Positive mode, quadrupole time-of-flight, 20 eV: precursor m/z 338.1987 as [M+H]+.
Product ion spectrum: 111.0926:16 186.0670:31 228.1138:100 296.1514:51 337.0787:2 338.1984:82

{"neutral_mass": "337.1903", "precursor_ion": "C19H24N5O+", "fragments": "296.1514 C16H18N5O+; 228.1138 C13H14N3O+; 186.0670 C10H8N3O+; 111.0926 C6H11N2+", "neutral_losses": "C3H6 (propene) to 296.1514", "formula": "C19H23N5O", "rdbe": "11", "groups": "nitrile, urea, benzene ring, pyrazole", "smiles": "CC(C)n1nc(-c2ccccc2)cc1NC(=O)N(CCC#N)C1CC1"}
